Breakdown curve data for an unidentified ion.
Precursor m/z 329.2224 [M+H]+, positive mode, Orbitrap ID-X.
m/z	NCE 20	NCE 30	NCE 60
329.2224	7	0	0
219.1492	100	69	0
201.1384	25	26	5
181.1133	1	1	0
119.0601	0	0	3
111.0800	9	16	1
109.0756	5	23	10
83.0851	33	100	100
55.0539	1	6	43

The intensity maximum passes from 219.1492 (C13H19N2O+) at low energy to 83.0851 (C6H11+) at high energy.
1. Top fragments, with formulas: 219.1492 C13H19N2O+; 201.1384 C13H17N2+; 111.0800 C7H11O+; 109.0756 C6H9N2+; 83.0851 C6H11+; 55.0539 C4H7+
2. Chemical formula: C20H28N2O2
3. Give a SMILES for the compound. O=C(Nc1ccccc1NC(=O)C1CCCCC1)C1CCCCC1
